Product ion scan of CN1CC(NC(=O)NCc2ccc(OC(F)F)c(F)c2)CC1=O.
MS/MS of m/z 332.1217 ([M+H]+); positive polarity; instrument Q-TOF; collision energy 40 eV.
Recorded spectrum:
intense (> 30 %)	98.061 [C5H8NO+]
moderate (5–30 %)	125.040	175.038 [C8H6F3O+]
faint (≤ 5 %)	70.065 [C4H8N+]	115.087 [C5H11N2O+]
CCS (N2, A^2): 167.5
